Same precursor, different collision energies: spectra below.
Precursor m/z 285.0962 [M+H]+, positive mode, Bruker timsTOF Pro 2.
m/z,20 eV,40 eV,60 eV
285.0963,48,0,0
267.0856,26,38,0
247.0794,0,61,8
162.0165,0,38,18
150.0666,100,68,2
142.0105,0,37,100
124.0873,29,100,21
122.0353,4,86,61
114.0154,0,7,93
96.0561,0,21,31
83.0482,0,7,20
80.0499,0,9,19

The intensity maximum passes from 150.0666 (C7H8N3O+) at low energy to 142.0105 (C6H2F2NO+) at high energy.
Which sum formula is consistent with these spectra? C12H11F3N4O. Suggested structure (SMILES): O=C(Nc1cc(C2CC2)n[nH]1)c1ccc(C(F)(F)F)[nH]1.
